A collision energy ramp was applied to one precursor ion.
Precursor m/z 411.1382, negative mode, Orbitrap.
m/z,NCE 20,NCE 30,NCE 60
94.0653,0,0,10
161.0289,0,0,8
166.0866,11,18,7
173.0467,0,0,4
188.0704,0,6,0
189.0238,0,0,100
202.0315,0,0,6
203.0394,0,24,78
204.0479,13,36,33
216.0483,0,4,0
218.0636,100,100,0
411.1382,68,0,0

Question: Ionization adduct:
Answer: [M-H]-
Question: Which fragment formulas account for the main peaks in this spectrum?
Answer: 218.0636 C12H12NOS-; 204.0479 C11H10NOS-; 166.0866 C9H12NO2-
Question: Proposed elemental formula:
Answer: C22H24N2O4S
Question: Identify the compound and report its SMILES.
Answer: CCOC(=O)c1c(C)[nH]c(C(=O)CSc2cc(C)c3ccc(OC)cc3n2)c1C
